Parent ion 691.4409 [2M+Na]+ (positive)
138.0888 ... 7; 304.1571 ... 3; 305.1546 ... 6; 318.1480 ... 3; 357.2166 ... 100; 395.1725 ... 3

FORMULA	C19H30N2O3
FRAGMENTS	138.0888 C6H13NNaO+
SMILES	CN(C(=O)NCCOc1cccc(C(C)(C)C)c1)C1CCOCC1
NAME	1-[2-(3-tert-butylphenoxy)ethyl]-3-methyl-3-(oxan-4-yl)urea
INSTRUMENT	Bruker timsTOF Pro 2
COLLISION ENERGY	60 eV
CCS	258.5
